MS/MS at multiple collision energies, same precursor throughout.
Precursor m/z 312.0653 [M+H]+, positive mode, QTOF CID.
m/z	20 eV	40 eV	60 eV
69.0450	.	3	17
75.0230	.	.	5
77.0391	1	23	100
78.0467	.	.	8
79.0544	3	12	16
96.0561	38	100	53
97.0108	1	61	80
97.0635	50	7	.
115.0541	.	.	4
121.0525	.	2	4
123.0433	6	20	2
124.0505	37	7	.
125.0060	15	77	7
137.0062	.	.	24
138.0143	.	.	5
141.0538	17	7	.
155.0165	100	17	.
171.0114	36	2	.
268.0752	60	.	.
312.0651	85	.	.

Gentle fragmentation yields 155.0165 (C7H7O2S+) as the main ion, while stronger fragmentation makes 77.0391 (C6H5+) the main ion.
Interpreted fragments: 268.0752 C11H14N3O3S+, 171.0114 C7H7O3S+, 155.0165 C7H7O2S+, 125.0060 C6H5OS+, 124.0505 C5H6N3O+, 97.0108 C5H5S+, 96.0561 C4H6N3+, 79.0544 C6H7+. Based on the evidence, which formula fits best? C12H13N3O5S. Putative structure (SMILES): COc1ccccc1S(=O)(=O)Nc1cnn(C)c1C(=O)O. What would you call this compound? 4-(2-methoxybenzenesulfonamido)-1-methyl-1H-pyrazole-5-carboxylic acid.
